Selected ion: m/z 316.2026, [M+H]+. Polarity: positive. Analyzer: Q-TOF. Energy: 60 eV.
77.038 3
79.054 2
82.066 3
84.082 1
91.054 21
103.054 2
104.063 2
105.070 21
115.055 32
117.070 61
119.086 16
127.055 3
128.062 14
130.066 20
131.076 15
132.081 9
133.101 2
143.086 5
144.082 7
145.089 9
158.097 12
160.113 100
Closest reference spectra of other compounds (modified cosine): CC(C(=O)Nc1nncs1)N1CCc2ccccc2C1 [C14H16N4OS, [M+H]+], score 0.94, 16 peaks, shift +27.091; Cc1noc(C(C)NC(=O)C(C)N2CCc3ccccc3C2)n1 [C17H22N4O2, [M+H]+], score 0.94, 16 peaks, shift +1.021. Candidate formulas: C10H27ClFN7O (+1.1 ppm), C9H27FN7O2P (+1.7 ppm), C18H25N3O2 (+2.1 ppm); 18 CHNOPSFCl formulas within 10 ppm. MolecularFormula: C18H25N3O2. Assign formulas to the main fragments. 160.113 C11H14N+, 117.070 C9H9+, 115.055 C9H7+. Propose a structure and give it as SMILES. CC(C(=O)N1CCC(C(N)=O)CC1)N1CCc2ccccc2C1.
